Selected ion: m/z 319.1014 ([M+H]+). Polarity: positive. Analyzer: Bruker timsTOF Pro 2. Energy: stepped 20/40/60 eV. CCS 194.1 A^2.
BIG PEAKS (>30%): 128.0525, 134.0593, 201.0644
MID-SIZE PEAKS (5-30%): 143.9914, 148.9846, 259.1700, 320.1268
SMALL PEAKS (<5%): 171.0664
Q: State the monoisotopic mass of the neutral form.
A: 318.0935
Q: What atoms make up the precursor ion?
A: C17H17ClFN2O+
Q: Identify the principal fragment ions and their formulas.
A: 134.0593 C8H8NO+
Q: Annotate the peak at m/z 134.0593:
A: C8H8NO+
Q: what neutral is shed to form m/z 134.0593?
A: C9H9ClFN
Q: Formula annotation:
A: C17H16ClFN2O
Q: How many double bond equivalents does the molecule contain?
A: 10
Q: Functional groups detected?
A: lactam, aniline nitrogen, benzene ring, aryl fluoride, aryl chloride
Q: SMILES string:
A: CC(Nc1ccc2c(c1)NC(=O)CC2)c1ccc(F)c(Cl)c1
